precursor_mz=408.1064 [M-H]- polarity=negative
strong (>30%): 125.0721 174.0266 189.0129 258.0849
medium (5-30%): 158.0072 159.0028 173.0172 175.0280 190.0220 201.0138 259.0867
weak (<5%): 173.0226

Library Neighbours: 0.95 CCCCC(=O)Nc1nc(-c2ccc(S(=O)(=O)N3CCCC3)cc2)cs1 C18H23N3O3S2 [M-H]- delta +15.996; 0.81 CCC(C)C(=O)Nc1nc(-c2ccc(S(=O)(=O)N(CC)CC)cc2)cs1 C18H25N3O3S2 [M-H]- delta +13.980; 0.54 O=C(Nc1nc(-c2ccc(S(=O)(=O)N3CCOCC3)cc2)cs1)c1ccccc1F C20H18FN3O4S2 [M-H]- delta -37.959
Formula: C18H23N3O4S2
Fragments: 201.0138 C10H5N2OS-; 173.0172 C9H5N2S-; 158.0072 C9H4NS-
Smiles: CC(C)CC(=O)Nc1nc(-c2ccc(S(=O)(=O)N3CCOCC3)cc2)cs1
Instrument: Bruker timsTOF Pro 2
Collision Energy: 60 eV
Ccs: 207.6
